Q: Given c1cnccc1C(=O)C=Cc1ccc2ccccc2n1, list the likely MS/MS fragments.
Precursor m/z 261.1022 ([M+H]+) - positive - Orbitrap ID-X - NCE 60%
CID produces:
78.034 100 C5H4N+
80.050 42 C5H6N+
106.029 47 C6H4NO+
206.097 31
218.085 40
231.092 36 C16H11N2+
232.100 53 C16H12N2+
233.108 39 C16H13N2+
